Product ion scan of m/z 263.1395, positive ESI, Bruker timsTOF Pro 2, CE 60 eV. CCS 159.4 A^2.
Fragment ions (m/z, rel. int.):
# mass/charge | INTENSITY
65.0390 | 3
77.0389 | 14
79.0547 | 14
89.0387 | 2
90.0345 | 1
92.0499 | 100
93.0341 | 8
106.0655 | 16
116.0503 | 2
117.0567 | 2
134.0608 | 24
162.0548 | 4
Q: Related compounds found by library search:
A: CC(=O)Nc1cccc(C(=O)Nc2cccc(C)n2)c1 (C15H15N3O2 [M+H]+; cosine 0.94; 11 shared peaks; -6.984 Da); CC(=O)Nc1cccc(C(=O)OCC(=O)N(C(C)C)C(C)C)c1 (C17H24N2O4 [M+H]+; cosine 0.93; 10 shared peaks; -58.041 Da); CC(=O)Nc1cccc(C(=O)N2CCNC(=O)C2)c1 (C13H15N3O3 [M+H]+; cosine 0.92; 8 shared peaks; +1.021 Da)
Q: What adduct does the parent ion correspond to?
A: [M+H]+
Q: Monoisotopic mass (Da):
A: 262.1317
Q: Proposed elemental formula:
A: C14H18N2O3
Q: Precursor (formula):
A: C14H19N2O3+
Q: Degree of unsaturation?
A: 7
Q: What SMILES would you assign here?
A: CC(=O)Nc1cccc(C(=O)N2CCOC(C)C2)c1
